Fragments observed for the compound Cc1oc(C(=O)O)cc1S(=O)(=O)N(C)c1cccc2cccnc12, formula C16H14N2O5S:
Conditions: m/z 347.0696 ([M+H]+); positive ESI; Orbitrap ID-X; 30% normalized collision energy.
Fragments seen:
130.0651, 7 | 157.0760, 6 | 158.0838, 100
